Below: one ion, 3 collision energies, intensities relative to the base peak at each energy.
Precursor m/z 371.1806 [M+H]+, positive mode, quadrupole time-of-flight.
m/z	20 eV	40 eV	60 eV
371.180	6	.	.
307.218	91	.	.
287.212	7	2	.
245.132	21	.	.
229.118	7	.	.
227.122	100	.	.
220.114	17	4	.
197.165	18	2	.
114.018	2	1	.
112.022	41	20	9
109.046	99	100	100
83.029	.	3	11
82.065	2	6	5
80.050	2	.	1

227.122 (C11H19N2OS+) is most intense at low collision energy but is overtaken by 109.046 (C7H6F+) at high collision energy.
1. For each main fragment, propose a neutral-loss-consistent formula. 245.132 C11H21N2O2S+, 227.122 C11H19N2OS+, 197.165 C11H21N2O+, 109.046 C7H6F+
2. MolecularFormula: C18H27FN2O3S
3. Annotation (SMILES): CC(C)C(C)NC(=O)C1CCN(S(=O)(=O)Cc2ccc(F)cc2)CC1
